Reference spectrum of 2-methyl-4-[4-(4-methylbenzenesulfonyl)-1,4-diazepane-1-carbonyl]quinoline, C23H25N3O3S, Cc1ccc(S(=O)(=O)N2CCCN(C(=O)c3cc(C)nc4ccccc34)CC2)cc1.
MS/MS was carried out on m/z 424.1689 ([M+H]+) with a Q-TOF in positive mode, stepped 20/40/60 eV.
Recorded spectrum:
```
(142.0656,7) [C10H8N+]
(143.0734,73) [C10H9N+]
(157.0892,6)
(170.0605,10) [C11H8NO+]
(170.0970,4)
(171.0673,5)
(424.1701,100) [C23H26N3O3S+]
```
CCS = 200.3
